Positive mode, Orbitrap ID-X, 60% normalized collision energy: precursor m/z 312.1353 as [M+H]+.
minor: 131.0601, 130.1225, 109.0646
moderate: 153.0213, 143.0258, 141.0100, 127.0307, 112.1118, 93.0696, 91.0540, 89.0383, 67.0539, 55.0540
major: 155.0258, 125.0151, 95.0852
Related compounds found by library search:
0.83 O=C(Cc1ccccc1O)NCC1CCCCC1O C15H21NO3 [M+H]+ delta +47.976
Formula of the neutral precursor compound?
C16H22ClNO3
Give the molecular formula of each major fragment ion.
155.0258 C8H8ClO+; 127.0307 C7H8Cl+; 125.0151 C7H6Cl+; 95.0852 C7H11+; 67.0539 C5H7+
Functional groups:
amide; alcohol; methoxy; benzene ring; aryl chloride
Tentative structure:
COc1ccc(Cl)cc1CC(=O)NC1CCCCC1CO
